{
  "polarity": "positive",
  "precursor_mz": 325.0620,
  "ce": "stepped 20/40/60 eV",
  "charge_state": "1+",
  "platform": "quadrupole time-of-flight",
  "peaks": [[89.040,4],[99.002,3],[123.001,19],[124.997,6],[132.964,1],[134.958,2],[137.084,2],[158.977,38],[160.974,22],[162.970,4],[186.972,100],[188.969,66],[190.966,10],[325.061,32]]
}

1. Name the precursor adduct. [M+H]+
2. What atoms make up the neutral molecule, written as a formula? C14H14Cl2N4O
3. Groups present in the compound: amide, benzene ring, pyrrolidine, aryl chloride
4. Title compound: 3-[1-(2,3-dichloro-4-methylbenzoyl)pyrrolidin-3-yl]-4H-1,2,4-triazole
5. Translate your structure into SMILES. Cc1ccc(C(=O)N2CCC(c3nnc[nH]3)C2)c(Cl)c1Cl
